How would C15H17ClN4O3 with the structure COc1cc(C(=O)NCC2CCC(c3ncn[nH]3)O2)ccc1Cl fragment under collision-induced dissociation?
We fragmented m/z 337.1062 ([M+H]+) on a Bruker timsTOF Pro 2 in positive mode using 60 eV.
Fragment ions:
dominant, above 30% of base peak:
77.040 [C6H5+] / 111.001 [C6H4Cl+] / 125.988 / 141.011 [C7H6ClO+] / 169.006 [C8H6ClO2+]
intermediate, 5-30%:
75.024 [C6H3+] / 98.036 [C3H4N3O+] / 108.057 / 113.016 [C6H6Cl+] / 134.072 [C7H8N3+] / 169.017
minor, below 5%:
97.993 [C5H3Cl+]
Collision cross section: 182.2
